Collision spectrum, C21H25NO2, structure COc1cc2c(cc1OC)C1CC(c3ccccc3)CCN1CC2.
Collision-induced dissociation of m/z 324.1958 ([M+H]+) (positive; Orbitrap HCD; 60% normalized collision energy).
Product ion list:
56.049 9
68.049 7
79.054 4
91.054 10
103.054 4
105.070 16
117.070 38
121.065 6
133.065 12
134.073 7
135.044 5
135.080 6
150.068 53
160.088 6
165.091 100
174.091 5
177.091 8
188.107 4
191.107 7
308.165 6
